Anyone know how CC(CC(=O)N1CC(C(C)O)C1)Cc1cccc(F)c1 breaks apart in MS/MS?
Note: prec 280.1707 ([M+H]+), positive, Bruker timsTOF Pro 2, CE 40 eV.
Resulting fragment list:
83.0293 2
84.0810 5
102.0916 4
109.0451 100
123.0612 3
146.0532 5
161.0765 10
179.0877 5
Collision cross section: 163.5
